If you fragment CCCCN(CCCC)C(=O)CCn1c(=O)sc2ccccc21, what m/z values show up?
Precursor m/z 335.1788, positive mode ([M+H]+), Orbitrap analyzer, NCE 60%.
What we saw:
| m/e | int |
| :--- | :--- |
| 55.0178 | 0.93 |
| 57.0698 | 0.07 |
| 72.0442 | 0.05 |
| 128.1068 | 0.05 |
| 128.1432 | 0.02 |
| 130.1589 | 0.10 |
| 136.0214 | 1.00 |
| 152.0163 | 0.36 |
| 164.0163 | 0.72 |
| 184.1694 | 0.07 |
| 206.0270 | 0.04 |
